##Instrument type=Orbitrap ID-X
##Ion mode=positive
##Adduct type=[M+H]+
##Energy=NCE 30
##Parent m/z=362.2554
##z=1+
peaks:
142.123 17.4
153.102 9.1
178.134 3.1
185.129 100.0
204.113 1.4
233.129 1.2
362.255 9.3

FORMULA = C19H31N5O2
SMILES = COCCN1CCC(NC(=O)N2CCc3cnc(C(C)C)nc3C2)CC1
